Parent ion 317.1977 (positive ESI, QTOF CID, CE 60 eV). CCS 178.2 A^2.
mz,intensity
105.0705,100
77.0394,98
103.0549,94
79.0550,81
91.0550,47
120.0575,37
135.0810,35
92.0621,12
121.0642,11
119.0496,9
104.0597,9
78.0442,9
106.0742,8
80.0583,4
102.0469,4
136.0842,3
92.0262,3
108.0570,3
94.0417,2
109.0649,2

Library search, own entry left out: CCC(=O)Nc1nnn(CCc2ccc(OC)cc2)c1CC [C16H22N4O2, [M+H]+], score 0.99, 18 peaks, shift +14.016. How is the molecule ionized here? [M+H]+. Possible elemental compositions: C10H24N10S (-0.6 ppm), C17H24N4O2 (+1.6 ppm), C12H25ClN8 (+4.3 ppm), C16H28O6 (+5.8 ppm), C14H28N4O2S (-9.1 ppm); 18 CHNOPSFCl formulas within 10 ppm. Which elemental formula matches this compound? C17H24N4O2. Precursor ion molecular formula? C17H25N4O2+. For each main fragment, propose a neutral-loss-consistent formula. 135.0810 C9H11O+; 120.0575 C6H6N3+; 119.0496 C8H7O+; 105.0705 C8H9+; 103.0549 C8H7+; 91.0550 C7H7+; 79.0550 C6H7+; 77.0394 C6H5+. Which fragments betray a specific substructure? 91.0550 = benzyl/tropylium; 77.0394 = phenyl. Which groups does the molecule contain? amide, methoxy, benzene ring. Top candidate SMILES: CCCC(=O)Nc1nnn(CCc2ccc(OC)cc2)c1CC.
